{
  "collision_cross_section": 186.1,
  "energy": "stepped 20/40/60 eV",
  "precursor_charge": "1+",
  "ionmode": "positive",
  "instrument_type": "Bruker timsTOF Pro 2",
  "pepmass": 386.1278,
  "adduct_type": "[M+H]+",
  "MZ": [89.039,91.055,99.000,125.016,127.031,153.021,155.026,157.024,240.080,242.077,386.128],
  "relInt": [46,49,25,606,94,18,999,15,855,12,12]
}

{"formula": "C20H20ClN3O3", "smiles": "COc1cccc(Cl)c1CN1CCOCC1c1nc(-c2ccccc2)no1", "name": "4-[(2-chloro-6-methoxyphenyl)methyl]-3-(3-phenyl-1,2,4-oxadiazol-5-yl)morpholine"}
